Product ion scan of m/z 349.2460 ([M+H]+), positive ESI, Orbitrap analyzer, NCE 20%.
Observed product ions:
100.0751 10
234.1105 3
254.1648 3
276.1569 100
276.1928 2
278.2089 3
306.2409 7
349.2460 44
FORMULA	C16H28N8O
SMILES	C(C(=O)N(CC)CC)N(C#N)c1nc(NC(C)C)nc(NC(C)C)n1
